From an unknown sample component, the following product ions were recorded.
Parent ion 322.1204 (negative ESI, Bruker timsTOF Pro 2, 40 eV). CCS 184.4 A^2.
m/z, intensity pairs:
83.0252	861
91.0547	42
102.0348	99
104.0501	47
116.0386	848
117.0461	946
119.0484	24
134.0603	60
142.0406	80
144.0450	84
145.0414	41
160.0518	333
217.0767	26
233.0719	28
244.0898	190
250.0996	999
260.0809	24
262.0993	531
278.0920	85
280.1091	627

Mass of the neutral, [M-H]- basis: 322.1204 + 1.0073 = 323.1277 Da
Within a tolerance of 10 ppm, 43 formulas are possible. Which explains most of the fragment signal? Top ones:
C11H17N9OS 0.0 ppm, 96%
C15H18FN3O4 -1.4 ppm, 99%
C18H17N3O3 +2.1 ppm, 100%
C12H18N7O2P +5.3 ppm, 100%
C11H14FN9O2 +6.9 ppm, 100%
Rather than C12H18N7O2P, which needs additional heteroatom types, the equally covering C18H17N3O3 is selected (+2.1 ppm, RDBE 12).
Peak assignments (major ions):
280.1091 C16H14N3O2-, loss of C2H2O
250.0996 C15H12N3O-, loss of C3H4O2
117.0461 C7H5N2-, loss of C11H11NO3
116.0386 C7H4N2-, loss of C11H12NO3
83.0252 C3H3N2O-, loss of C15H13NO2
Substructures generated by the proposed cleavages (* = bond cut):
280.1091 *c1nc(-c2cccc(C(=O)NCc3ccccc3*)c2)no1
83.0252 *c1noc(C)n1
Pretty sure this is Cc1nc(-c2cccc(C(=O)NCc3ccccc3CO)c2)no1 - formula checks out as C18H17N3O3.
